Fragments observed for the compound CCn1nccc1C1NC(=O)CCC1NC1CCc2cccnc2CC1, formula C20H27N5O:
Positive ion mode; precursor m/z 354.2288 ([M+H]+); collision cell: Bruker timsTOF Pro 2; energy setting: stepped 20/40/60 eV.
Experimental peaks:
146.097	999
354.229	748
130.066	259
337.203	238
131.073	223
109.077	150
144.081	142
117.058	79
192.114	76
118.065	72
81.045	65
164.119	64
173.108	63
229.134	56
244.145	29
163.123	24
